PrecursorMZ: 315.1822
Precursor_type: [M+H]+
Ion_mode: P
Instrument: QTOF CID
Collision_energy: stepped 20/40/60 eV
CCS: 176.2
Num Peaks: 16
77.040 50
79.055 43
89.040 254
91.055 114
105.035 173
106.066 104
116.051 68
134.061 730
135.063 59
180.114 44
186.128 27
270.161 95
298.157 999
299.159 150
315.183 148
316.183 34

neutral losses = H3N (ammonia) to 298.157, CH3NO (formamide (or NH3 + CO)) to 270.161
formula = C17H22N4O2
smiles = Cc1nc(CC2CCCN(C(=O)c3ccc(CN)cc3)C2)no1
